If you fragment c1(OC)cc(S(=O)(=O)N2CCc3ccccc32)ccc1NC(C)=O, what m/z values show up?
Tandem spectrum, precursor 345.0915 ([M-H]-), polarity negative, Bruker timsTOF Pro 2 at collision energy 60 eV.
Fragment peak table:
mz,intensity,formula
106.0295,999,
148.0408,985,C8H6NO2-
131.0376,784,C8H5NO-
163.0646,405,C9H9NO2-
149.0109,266,
133.0171,218,
105.0221,185,
120.0455,141,C7H6NO-
118.0645,96,C8H8N-
118.0299,92,C7H4NO-
132.0462,62,C8H6NO-
116.0485,48,
121.0317,46,
121.0575,41,
103.0410,31,
121.0296,30,
Ion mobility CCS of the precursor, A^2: 175.1
